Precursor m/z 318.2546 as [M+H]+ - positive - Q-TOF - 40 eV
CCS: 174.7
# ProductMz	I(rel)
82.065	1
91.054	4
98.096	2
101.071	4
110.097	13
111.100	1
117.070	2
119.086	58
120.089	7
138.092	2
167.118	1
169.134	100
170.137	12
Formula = C19H31N3O
Smiles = CNC(=O)CN1CCC(CN(C)Cc2ccc(C)cc2C)CC1
